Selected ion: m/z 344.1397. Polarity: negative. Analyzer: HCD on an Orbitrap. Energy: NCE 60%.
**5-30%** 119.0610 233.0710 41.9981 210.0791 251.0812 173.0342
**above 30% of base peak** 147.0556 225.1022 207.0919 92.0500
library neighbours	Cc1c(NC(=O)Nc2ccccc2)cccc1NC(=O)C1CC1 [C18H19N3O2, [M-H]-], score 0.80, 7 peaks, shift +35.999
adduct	[M-H]-
formula	C21H19N3O2
precursor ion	C21H18N3O2-
name	N-{4-[(anilinocarbonyl)amino]-2-methylphenyl}benzamide
smiles	Cc1cc(NC(=O)Nc2ccccc2)ccc1NC(=O)c1ccccc1
